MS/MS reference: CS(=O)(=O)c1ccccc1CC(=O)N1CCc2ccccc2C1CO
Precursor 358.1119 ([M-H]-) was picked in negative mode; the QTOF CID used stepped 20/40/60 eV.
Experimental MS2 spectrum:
+++ (> 30 %): [155.017 195.013 328.102]
++ (5–30 %): [78.987 169.032]
+ (≤ 5 %): [91.056 103.056 133.011]
CCS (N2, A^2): 188.4
